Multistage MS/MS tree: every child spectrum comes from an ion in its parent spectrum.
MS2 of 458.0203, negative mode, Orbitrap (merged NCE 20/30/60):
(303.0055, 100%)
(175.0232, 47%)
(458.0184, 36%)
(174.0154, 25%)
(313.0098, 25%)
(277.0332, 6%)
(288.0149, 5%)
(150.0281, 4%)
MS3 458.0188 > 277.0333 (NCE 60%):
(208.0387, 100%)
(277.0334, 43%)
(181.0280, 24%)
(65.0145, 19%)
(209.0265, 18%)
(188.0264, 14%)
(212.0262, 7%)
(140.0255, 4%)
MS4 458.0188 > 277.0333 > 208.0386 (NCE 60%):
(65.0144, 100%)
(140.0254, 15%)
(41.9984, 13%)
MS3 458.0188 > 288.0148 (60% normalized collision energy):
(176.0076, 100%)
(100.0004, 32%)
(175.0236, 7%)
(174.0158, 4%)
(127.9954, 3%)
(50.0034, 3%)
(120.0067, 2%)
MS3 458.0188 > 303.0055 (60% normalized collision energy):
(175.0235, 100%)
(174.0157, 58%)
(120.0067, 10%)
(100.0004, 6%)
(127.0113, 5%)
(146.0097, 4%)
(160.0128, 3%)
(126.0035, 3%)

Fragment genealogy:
C18H10Cl2F4N5O- -(C7H6ClNO)-> C11H4ClF4N4-
- Precursor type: [M-H]-
- Formula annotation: C18H11Cl2F4N5O
- Identify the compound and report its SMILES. O=C(NC(=Nc1cc(C(F)(F)F)[nH]n1)Nc1cc(F)cc(Cl)c1)c1cccc(Cl)c1
- What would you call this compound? Parimifasor
